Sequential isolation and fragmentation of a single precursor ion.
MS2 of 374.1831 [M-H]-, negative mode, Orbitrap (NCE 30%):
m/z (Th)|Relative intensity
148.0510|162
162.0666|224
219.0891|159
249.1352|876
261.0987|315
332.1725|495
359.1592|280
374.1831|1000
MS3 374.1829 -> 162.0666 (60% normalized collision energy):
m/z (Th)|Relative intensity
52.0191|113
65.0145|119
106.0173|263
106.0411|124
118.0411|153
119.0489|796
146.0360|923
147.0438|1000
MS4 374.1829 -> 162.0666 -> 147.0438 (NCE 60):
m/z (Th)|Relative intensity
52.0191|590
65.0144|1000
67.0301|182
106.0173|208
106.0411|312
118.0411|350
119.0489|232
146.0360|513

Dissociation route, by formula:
C18H24N5O4- -(C10H16N2O3)-> C8H8N3O- -(CH3)-> C7H5N3O-
formula: C18H25N5O4
smiles: COc1ccc(NC(=O)C2CCNC(=O)C2)c(N2CCN(C(C)=O)CC2)n1
name: N-[2-(4-acetylpiperazin-1-yl)-6-methoxypyridin-3-yl]-2-oxopiperidine-4-carboxamide
